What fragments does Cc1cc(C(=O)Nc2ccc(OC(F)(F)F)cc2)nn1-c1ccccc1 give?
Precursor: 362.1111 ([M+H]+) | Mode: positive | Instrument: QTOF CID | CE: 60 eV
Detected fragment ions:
185.0716 69
157.0754 5
156.0686 10
155.0610 7
142.0531 100
130.0656 21
128.0495 4
116.0499 30
115.0420 8
103.0546 9
89.0388 20
77.0387 8
